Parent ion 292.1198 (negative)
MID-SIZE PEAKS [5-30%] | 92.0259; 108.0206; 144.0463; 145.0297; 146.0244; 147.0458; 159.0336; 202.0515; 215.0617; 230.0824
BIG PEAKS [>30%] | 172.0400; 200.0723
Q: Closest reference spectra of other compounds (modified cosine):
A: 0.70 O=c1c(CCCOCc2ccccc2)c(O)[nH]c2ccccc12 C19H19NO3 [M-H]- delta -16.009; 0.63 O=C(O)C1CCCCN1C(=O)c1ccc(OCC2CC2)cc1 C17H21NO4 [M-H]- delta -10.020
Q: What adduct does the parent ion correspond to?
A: [M-H]-
Q: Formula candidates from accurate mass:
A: C8H16F5N5O (-1.4 ppm), C15H19NO5 (+2.6 ppm), C8H17ClFN9 (-3.0 ppm); 23 CHNOPSFCl formulas within 10 ppm
Q: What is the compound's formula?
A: C15H19NO5
Q: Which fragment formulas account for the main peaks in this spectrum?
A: 202.0515 C11H8NO3-, 200.0723 C12H10NO2-, 172.0400 C10H6NO2-
Q: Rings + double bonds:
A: 7
Q: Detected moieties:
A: carboxylic acid, amide, methoxy, benzene ring, piperidine
Q: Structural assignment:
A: COc1ccc(C(=O)N2CCCCC2C(=O)O)c(OC)c1
Q: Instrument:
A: Bruker timsTOF Pro 2
Q: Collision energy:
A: 60 eV
Q: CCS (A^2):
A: 237.9
